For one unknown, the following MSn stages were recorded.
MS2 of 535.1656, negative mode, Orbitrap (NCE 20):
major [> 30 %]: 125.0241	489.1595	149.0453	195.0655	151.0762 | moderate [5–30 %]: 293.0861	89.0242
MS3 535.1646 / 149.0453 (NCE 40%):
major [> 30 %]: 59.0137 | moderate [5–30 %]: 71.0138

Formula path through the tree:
C22H31O15-, minus C17H22O10 gives C5H9O5-
Adduct: [M+HCOO]-
Formula: C21H30O13
Class: Carbohydrates and carbohydrate conjugates
Smiles: C=CC1C(OC2OC(COC3OCC(O)(CO)C3O)C(O)C(O)C2O)OC=C2C(=O)OCCC21
Name: 6'-O-beta-D-Apiofuranosylsweroside
